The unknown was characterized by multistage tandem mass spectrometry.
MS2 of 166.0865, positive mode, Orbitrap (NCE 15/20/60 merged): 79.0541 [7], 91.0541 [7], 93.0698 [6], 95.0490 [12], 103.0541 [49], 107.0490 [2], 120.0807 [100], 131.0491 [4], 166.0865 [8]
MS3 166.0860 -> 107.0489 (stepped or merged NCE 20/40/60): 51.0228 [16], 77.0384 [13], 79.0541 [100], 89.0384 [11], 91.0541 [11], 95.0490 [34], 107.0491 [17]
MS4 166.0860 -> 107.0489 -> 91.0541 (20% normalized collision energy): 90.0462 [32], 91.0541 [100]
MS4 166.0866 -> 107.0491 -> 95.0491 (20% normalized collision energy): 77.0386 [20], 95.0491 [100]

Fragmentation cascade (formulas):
C9H12NO2+ -(C2H5NO)-> C7H7O+ -(O)-> C7H7+
C9H12NO2+ -(C2H5NO)-> C7H7O+ -(C)-> C6H7O+
ADDUCT	[M+H]+
FORMULA	C9H11NO2
CLASS	Carboxylic acids and derivatives / Amino acids, peptides, and analogues
SMILES	c1ccccc1CC(N)C(=O)O
NAME	phenylalanine
